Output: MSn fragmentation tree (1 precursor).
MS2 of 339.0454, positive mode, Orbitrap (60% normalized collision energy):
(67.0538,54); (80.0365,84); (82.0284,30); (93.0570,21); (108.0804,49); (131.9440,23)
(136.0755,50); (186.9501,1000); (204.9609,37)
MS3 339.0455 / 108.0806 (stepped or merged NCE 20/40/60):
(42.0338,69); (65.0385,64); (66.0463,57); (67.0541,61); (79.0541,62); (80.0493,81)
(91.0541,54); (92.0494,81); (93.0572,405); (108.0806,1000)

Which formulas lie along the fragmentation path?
C13H16BrN4O2+, minus C6H6BrN3O2 gives C7H10N+
{"adduct": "[M+H]+", "formula": "C13H15BrN4O2", "smiles": "c1c(C)noc1C1CCCN1C(=O)c1c(Br)cnn1C", "name": "5-[1-(4-BROMO-1-METHYL-1H-PYRAZOLE-5-CARBONYL)PYRROLIDIN-2-YL]-3-METHYL-1,2-OXAZOLE"}
